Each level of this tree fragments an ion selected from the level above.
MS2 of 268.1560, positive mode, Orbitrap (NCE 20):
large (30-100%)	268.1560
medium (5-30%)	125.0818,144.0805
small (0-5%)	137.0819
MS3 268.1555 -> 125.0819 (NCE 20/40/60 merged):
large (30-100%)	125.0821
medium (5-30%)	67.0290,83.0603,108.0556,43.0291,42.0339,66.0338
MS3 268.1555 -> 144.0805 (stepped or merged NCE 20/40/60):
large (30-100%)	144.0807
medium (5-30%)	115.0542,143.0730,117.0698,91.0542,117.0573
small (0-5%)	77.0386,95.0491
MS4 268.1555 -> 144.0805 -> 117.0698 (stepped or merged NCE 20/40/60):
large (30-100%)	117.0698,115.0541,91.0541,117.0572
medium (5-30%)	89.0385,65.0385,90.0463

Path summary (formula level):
C15H18N5+ -(C10H9N)-> C5H9N4+
C15H18N5+ -(C5H8N4)-> C10H10N+ -(CHN)-> C9H9+
ADDUCT	[M+H]+
FORMULA	C15H17N5
SMILES	Cc1cc(N)nc(NCCc2c[nH]c3ccccc23)n1
